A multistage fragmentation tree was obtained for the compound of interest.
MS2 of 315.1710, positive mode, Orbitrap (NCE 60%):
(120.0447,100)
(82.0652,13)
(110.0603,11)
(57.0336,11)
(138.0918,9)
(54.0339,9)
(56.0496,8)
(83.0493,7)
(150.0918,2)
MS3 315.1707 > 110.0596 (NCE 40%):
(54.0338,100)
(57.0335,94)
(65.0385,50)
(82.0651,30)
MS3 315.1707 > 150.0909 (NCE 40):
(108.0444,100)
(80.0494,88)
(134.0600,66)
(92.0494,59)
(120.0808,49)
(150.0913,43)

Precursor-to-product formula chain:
C18H23N2O3+ -(C12H15NO2)-> C6H8NO+
C18H23N2O3+ -(C9H11NO2)-> C9H12NO+
Q: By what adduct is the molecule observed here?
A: [M+H]+
Q: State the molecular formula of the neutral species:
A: C18H22N2O3
Q: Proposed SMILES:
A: CCc1noc(CC)c1CC(=O)N1c2ccccc2OCC1C
